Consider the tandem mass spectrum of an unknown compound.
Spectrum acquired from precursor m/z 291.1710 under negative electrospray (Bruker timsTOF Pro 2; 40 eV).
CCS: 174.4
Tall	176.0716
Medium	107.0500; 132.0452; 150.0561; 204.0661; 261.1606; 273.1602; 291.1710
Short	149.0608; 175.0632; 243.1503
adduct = [M-H]-
formula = C16H24N2O3
smiles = Cc1cccc(C(=O)NC(CO)CN2CCCCC2)c1O
